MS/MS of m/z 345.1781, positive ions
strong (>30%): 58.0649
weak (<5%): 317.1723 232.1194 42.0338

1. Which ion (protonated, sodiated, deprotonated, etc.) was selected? [M+H]+
2. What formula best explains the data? C15H20N8O2
3. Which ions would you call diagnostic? 58.0649 = dimethyliminium
4. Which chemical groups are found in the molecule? amide; tertiary amine; pyridine; piperazine
5. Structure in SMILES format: CN(C)CC(=O)N1CCN(C(=O)c2ccc(-n3cnnn3)cn2)CC1
6. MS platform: Orbitrap ID-X
7. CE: NCE 20%
